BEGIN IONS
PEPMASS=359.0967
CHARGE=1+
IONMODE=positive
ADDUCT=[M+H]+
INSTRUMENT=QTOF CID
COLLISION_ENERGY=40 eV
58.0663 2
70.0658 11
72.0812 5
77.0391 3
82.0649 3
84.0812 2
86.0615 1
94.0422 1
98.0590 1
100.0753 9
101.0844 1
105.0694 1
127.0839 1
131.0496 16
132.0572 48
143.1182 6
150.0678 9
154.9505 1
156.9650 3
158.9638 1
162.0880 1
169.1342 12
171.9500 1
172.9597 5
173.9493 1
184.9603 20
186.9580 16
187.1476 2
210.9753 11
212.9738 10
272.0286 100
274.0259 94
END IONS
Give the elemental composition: C15H23BrN2O3
Structure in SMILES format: CC(C)NC(=O)CN(C)CC(O)COc1cccc(Br)c1
